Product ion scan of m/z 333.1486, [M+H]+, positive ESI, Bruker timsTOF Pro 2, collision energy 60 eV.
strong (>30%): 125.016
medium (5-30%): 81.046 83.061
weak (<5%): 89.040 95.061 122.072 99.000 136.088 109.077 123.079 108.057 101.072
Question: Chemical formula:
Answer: C17H21ClN4O
Question: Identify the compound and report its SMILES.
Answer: C(C)C(NC(=O)CN1CCn2cncc2C1)c1ccc(Cl)cc1
